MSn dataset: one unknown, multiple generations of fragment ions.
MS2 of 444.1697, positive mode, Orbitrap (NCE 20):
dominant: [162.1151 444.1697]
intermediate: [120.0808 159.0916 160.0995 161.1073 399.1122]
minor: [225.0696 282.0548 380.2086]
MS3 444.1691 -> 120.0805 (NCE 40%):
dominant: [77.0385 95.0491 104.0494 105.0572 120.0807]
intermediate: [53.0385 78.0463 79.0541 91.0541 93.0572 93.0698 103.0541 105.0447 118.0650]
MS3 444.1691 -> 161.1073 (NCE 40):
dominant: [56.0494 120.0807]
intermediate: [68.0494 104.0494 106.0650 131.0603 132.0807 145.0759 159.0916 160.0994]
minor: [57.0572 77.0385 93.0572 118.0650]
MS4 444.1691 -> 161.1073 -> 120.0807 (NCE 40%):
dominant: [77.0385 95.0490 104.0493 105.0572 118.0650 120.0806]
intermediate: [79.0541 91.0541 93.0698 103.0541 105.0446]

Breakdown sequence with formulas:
C21H26N5O4S+ -(C13H16N4O4S)-> C8H10N+
C21H26N5O4S+ -(C11H13N3O4S)-> C10H13N2+ -(C2H3N)-> C8H10N+
Which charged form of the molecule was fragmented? [M+H]+. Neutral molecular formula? C21H25N5O4S. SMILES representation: Cc1oc(-c2[nH]ncc2C(=O)N(C)C)cc1S(=O)(=O)N1CCN(c2ccccc2)CC1. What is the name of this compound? N,N-DIMETHYL-5-{5-METHYL-4-[(4-PHENYLPIPERAZIN-1-YL)SULFONYL]FURAN-2-YL}-1H-PYRAZOLE-4-CARBOXAMIDE.
